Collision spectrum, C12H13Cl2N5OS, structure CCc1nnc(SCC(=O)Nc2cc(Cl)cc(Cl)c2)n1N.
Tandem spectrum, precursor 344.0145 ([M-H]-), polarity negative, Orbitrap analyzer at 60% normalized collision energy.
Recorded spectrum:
ms2 = {41.9983: (0.19, "CNO-"), 56.9802: (0.08, "C2HS-"), 57.9755: (0.65, "CNS-"), 81.0456: (0.06, "C4H5N2-"), 114.9972: 0.06, 122.0236: 0.08, 127.0210: (1.00, "C4H5N3S-"), 128.0289: (0.47, "C4H6N3S-"), 137.0470: 0.45, 143.0397: (0.48, "C4H7N4S-"), 159.9728: (0.64, "C6H4Cl2N-"), 183.0349: (0.46, "C6H7N4OS-")}
